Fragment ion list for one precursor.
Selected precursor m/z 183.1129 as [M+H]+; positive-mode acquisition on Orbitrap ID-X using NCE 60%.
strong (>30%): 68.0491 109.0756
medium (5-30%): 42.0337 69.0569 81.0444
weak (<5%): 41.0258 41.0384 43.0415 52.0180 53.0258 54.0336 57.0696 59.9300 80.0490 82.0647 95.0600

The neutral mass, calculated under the [M+H]+ assumption, is 183.1129 - 1.0073 = 182.1056 Da.
Searching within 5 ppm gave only C9H14N2O2 (+0.5 ppm, RDBE 4), so the assignment is unambiguous.
Reading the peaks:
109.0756 C6H9N2+, loss of C3H6O2
81.0444 C4H5N2+, loss of C5H10O2
Fragment-to-structure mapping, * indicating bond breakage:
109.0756 *Cc1c(C)n[nH]c1C
Annotation: C(=O)(O)C(C)Cc1c(C)n[nH]c1C, C9H14N2O2
